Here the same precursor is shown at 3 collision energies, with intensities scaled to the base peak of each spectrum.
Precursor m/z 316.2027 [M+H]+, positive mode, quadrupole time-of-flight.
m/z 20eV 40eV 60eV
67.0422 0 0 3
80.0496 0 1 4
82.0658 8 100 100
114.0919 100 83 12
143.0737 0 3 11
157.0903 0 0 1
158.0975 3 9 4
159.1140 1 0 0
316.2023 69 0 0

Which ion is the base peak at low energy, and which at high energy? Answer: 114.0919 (C6H12NO+) and 82.0658 (C5H8N+), respectively.
What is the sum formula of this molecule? C18H25N3O2
SMILES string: COC1CC(C(=O)NCCc2c[nH]c3cc(C)ccc23)N(C)C1
